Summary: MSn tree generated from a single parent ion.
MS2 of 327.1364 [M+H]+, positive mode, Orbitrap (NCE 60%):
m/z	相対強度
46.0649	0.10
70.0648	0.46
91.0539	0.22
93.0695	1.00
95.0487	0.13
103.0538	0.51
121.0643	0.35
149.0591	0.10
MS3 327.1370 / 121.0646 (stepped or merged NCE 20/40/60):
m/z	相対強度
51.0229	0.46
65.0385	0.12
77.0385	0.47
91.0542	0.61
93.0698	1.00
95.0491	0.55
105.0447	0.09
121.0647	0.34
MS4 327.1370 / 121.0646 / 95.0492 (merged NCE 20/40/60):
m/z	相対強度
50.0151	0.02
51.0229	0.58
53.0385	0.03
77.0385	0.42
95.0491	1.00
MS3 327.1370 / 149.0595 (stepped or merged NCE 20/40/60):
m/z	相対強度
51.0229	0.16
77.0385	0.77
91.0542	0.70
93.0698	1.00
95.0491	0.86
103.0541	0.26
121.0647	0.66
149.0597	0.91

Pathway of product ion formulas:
C15H23N2O4S+, minus C7H14N2O3S gives C8H9O+, minus C2H2 gives C6H7O+
C15H23N2O4S+, minus C6H14N2O2S gives C9H9O2+
FORMULA	C15H22N2O4S
SMILES	C1C(S(=O)(=O)NCC)CCN1C(C(=O)O)c1ccccc1C
